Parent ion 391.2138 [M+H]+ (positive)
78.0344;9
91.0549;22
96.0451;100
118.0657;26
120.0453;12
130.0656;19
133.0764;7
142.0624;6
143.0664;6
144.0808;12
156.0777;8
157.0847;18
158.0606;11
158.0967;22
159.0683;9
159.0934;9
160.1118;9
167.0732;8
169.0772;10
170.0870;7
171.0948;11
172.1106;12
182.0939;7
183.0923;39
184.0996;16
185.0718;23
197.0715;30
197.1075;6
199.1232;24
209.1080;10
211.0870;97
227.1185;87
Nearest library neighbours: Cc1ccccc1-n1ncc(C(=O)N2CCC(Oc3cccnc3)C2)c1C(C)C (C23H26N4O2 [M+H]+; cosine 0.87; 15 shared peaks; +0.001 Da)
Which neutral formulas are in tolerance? C22H31ClN2O2 (-2.3 ppm), C23H26N4O2 (+2.4 ppm), C18H27ClN8 (+4.6 ppm), C17H34ClF3N2S (-4.6 ppm), C16H33ClF2N2O4 (-8.1 ppm); 75 CHNOPSFCl formulas within 10 ppm
What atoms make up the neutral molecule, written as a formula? C23H26N4O2
Precursor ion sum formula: C23H27N4O2+
Main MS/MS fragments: 227.1185 C14H15N2O+; 211.0870 C13H11N2O+; 199.1232 C13H15N2+; 197.0715 C12H9N2O+; 185.0718 C11H9N2O+; 183.0923 C12H11N2+; 118.0657 C8H8N+; 96.0451 C5H6NO+
What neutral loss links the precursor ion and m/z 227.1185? C9H12N2O
Substructures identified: amide, benzene ring, pyridine, pyrrolidine, pyrazole
Exam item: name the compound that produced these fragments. 3-({1-[1-(4-methylphenyl)-5-(propan-2-yl)-1H-pyrazole-4-carbonyl]pyrrolidin-3-yl}oxy)pyridine
Suggested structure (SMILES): Cc1ccc(-n2ncc(C(=O)N3CCC(Oc4cccnc4)C3)c2C(C)C)cc1
Instrument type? Bruker timsTOF Pro 2
Energy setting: 60 eV
CCS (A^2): 201.7
